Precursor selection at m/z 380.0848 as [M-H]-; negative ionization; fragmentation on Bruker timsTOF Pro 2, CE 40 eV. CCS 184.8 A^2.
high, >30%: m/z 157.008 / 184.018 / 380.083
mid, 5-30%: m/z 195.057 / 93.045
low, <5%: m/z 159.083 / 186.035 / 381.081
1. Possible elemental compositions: C17H20ClN3O3S (+1.8 ppm), C19H21Cl2NO3 (+5.8 ppm), C10H14F3N9O2S (-5.9 ppm), C12H14F3N5O6 (+6.5 ppm); 153 CHNOPSFCl formulas within 10 ppm
2. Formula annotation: C17H20ClN3O3S
3. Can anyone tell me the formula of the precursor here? C17H19ClN3O3S-
4. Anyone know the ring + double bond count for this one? 9
5. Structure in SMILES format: NS(=O)(=O)c1cccnc1NCC1(c2cccc(Cl)c2)CCOCC1
6. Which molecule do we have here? 2-({[4-(3-chlorophenyl)oxan-4-yl]methyl}amino)pyridine-3-sulfonamide
